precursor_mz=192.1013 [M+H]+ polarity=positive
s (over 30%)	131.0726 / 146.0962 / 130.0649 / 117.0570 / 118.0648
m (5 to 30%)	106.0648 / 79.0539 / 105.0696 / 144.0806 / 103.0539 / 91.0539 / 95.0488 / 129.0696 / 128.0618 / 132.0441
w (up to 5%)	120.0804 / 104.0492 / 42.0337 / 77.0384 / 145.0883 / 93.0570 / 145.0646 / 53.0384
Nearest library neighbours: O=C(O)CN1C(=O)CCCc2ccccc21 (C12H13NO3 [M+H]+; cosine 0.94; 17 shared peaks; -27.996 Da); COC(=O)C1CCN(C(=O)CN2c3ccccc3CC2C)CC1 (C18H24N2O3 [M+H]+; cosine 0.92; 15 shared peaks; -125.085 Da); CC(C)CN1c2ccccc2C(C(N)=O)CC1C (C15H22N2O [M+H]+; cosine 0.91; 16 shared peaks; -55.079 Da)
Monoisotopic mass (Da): 191.0946
Which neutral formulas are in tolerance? C6H14ClN5 (+1.3 ppm), C11H13NO2 (-3.2 ppm)
Predicted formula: C11H13NO2
Assign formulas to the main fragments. 146.0962 C10H12N+, 131.0726 C9H9N+, 130.0649 C9H8N+
Diagnostic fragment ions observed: 91.0539 = benzyl/tropylium
Compound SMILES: CC1CC(C(=O)O)c2ccccc2N1
Which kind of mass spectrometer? Orbitrap ID-X
CE: NCE 60
